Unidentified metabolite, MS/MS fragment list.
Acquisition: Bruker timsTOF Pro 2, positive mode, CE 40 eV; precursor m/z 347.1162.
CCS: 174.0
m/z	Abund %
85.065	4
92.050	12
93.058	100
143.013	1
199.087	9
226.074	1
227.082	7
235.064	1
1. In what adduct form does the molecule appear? [M+H]+
2. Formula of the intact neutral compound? C18H19ClN2O3
3. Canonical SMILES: CC1CCOC1C(=O)Nc1ccc(OCc2cccnc2)c(Cl)c1
